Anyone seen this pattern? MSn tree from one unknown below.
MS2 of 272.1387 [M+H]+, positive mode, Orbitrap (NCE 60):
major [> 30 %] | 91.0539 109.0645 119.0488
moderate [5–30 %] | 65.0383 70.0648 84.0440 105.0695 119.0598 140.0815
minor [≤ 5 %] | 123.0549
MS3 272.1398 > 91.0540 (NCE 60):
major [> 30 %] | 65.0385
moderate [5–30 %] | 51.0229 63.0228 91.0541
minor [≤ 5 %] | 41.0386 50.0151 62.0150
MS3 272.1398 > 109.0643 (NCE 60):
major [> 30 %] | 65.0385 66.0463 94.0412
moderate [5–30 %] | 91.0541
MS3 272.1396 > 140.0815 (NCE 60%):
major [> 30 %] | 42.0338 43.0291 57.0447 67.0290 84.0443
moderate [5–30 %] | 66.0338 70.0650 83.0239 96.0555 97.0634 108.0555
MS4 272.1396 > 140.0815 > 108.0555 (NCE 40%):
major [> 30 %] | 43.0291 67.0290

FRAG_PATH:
C15H18N3O2+ -(C8H11N3O2)-> C7H7+
C15H18N3O2+ -(C9H8O)-> C6H10N3O+ -(CH4O)-> C5H6N3+
Q: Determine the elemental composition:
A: C15H17N3O2
Q: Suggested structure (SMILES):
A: [nH]1nc(C2CCN(C(=O)c3ccc(C)cc3)C2)cc1O
